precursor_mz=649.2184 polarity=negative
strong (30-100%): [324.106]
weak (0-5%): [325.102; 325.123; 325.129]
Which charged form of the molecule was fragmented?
[2M-H]-
Neutral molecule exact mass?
325.1126
Molecular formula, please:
C16H17F2NO4
Which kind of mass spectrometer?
Bruker timsTOF Pro 2
Collision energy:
20 eV
Collision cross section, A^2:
240.9
